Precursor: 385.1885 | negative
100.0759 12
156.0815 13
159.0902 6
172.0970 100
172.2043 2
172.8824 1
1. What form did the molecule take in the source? [M-H]-
2. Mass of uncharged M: 386.1954
3. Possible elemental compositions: C20H26N4O4 (+1.0 ppm), C13H23FN10O3 (+5.0 ppm), C10H24F6N8O (-5.1 ppm); 76 CHNOPSFCl formulas within 10 ppm
4. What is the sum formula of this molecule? C20H26N4O4
5. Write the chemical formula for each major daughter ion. 172.0970 C8H14NO3-, 100.0759 C5H10NO-
6. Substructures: carboxylic acid; amide; benzene ring
7. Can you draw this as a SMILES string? Cc1ccc(-n2nnc(CC(=O)N(CCC(=O)O)C3CCOCC3)c2C)cc1
8. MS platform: Bruker timsTOF Pro 2
9. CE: 40 eV
10. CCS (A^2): 202.5
